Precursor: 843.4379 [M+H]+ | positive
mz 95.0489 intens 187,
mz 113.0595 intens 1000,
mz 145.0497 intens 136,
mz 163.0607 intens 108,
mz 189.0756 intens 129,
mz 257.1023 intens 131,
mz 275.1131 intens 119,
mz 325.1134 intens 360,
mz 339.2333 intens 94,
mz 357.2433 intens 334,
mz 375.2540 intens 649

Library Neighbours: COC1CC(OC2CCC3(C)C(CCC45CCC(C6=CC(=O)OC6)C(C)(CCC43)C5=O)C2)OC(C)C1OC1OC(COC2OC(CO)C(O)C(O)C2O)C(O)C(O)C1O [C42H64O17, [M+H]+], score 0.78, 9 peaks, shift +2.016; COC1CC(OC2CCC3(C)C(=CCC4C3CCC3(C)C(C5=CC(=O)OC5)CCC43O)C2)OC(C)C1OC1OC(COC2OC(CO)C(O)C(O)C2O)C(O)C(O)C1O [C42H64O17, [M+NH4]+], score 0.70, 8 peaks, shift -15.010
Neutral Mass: 842.4300
Formula: C42H66O17
Fragments: 375.2540 C23H35O4+, 357.2433 C23H33O3+, 325.1134 C12H21O10+, 113.0595 C6H9O2+, 95.0489 C6H7O+
Class: Steroid lactones
Np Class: Terpenoids; Steroids; Cardenolides
Smiles: C12(C)CCC(OC3CC(OC)C(OC4OC(COC5OC(CO)C(O)C(O)C5O)C(O)C(O)C4O)C(C)O3)CC1CCC1C2CCC2(C)C(C3=CC(=O)OC3)CCC12O
Name: Echujin
Instrument: Orbitrap ID-X
Collision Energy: NCE 15
